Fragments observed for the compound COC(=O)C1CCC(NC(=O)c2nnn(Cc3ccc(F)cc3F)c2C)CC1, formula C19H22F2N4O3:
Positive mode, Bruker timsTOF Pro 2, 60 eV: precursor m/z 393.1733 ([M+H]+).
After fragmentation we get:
ProductMz;int;Annotation
79.0543;5.7;C6H7+
81.0697;18.8;C6H9+
101.0200;3.8;
107.0294;2.9;C7H4F+
127.0358;100.0;C7H5F2+
